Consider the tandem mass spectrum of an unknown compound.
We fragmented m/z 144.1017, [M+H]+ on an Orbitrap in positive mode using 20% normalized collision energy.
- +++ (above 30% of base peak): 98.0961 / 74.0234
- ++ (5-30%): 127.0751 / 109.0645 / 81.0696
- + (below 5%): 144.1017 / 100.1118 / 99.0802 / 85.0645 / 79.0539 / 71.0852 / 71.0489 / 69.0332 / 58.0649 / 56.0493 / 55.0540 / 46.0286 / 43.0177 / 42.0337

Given [M+H]+, one obtains M = 144.1017 - 1.0073 = 143.0944 Da.
We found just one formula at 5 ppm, C7H13NO2, with -1.4 ppm error and RDBE 2.
Formulas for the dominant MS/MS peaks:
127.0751 C7H11O2+, loss of ammonia (H3N)
109.0645 C7H9O+, loss of H5NO
100.1118 C6H14N+, loss of carbon dioxide (CO2)
98.0961 C6H12N+, loss of formic acid (or H2O + CO) (CH2O2)
81.0696 C6H9+, loss of CH5NO2
79.0539 C6H7+, loss of CH7NO2
74.0234 C2H4NO2+, loss of C5H10
71.0852 C5H11+, loss of C2H3NO2
55.0540 C4H7+, loss of C3H7NO2
Substructure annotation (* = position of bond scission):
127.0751 *C(C(=O)O)C(C)C1CC1
109.0645 *C(=O)C(*)C(C)C1CC1
100.1118 *C(N)C(C)C1CC1
98.0961 *C(N)C(C)C1CC1
Top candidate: C7H13NO2, C7H13NO2, SMILES CC(C1CC1)C(N)C(=O)O
